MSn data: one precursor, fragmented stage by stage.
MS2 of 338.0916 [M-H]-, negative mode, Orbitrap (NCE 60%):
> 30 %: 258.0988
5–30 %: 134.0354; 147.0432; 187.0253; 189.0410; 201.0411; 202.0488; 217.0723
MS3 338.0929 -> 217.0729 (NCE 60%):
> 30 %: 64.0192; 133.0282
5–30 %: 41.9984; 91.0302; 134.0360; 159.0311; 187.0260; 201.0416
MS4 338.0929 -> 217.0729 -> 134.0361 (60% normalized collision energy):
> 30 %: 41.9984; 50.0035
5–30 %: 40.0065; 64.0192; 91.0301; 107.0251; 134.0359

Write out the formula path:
C13H16N5O4S- -(C3H7NO2S)-> C10H9N4O2- -(C4H5NO)-> C6H4N3O-
{"formula": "C13H17N5O4S", "smiles": "CC1CN(C(=O)c2cnc3[nH]c(=O)[nH]c3c2)CCN1S(C)(=O)=O"}
